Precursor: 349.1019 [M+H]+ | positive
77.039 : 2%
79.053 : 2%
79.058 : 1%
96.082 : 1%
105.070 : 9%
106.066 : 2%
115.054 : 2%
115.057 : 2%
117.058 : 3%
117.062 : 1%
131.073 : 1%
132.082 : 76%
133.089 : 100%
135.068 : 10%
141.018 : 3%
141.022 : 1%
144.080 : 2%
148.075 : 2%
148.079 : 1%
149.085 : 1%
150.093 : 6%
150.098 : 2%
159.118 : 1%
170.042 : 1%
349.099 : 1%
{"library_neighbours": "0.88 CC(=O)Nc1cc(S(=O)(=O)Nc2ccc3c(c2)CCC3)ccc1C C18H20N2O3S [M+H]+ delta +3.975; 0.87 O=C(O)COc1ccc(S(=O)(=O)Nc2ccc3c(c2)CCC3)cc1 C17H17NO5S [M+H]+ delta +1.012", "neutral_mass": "348.0944", "formula": "C17H17FN2O3S", "fragments": "135.068 C8H9NO+; 133.089 C9H11N+; 105.070 C8H9+", "smiles": "CC(=O)Nc1cc(S(=O)(=O)Nc2ccc3c(c2)CCC3)ccc1F", "instrument": "Bruker timsTOF Pro 2", "collision_energy": "stepped 20/40/60 eV", "ccs": "183.9"}
